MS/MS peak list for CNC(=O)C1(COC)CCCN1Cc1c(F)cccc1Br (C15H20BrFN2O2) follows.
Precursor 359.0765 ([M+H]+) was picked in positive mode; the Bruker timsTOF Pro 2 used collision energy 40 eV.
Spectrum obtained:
186.9557, 100
268.0129, 2
296.0088, 3
300.0400, 39
